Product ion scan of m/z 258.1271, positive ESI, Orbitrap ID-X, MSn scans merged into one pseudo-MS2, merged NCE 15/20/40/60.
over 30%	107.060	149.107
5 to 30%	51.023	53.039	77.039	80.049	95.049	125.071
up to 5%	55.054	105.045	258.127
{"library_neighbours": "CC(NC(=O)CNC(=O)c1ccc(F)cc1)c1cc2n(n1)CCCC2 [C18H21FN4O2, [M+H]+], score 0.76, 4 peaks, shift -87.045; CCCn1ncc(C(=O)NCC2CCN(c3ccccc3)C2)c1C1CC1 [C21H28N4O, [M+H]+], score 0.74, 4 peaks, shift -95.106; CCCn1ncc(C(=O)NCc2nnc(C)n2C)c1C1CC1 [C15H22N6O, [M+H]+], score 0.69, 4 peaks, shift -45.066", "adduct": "[M+H]+", "formula": "C11H19N3O2S", "fragments": "149.107 C9H13N2+, 107.060 C6H7N2+, 105.045 C6H5N2+, 53.039 C4H5+", "smiles": "CCS(=O)(=O)NC(C)c1cc2n(n1)CCCC2"}
